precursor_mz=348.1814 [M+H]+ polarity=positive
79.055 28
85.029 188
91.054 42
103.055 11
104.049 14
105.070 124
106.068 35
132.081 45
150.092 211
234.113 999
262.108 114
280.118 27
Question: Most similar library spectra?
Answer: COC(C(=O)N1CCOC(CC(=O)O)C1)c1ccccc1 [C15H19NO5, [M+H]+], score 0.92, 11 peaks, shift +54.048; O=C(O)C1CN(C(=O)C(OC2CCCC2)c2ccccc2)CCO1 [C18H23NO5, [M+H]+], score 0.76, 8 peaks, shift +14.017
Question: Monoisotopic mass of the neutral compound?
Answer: 347.1733
Question: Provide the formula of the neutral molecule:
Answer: C19H25NO5
Question: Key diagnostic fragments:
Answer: 91.054 = benzyl/tropylium
Question: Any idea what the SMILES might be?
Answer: O=C(O)CC1CN(C(=O)C(OC2CCCC2)c2ccccc2)CCO1
Question: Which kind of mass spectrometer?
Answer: Bruker timsTOF Pro 2
Question: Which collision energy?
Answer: 20/40/60 eV combined
Question: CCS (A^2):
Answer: 181.2
